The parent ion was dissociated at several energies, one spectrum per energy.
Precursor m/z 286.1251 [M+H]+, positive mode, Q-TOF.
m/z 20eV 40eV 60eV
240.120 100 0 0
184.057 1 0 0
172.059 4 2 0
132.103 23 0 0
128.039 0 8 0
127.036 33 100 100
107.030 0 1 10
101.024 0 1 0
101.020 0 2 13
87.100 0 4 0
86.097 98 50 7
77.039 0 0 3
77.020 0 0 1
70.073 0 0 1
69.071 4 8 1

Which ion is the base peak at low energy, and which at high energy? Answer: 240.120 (C13H16F2NO+) and 127.036 (C7H5F2+), respectively.
1. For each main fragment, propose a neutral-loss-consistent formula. 240.120 C13H16F2NO+, 132.103 C6H14NO2+, 127.036 C7H5F2+, 86.097 C5H12N+
2. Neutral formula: C14H17F2NO3
3. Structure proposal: C(C)(CC)C(NC(=O)Cc1ccc(F)cc1F)C(=O)O
4. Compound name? (2S,3S)-2-[2-(2,4-difluorophenyl)acetamido]-3-methylpentanoic acid
